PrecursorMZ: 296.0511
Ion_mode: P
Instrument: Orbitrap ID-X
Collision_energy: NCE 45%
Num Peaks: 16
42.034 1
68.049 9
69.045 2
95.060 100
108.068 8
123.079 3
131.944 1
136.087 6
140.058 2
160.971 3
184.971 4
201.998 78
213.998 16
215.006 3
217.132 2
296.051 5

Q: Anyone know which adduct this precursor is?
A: [M+H]+
Q: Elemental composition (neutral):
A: C11H14BrN5
Q: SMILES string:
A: N(CCc1ccn[nH]1)c1nc(C)nc(C)c1Br
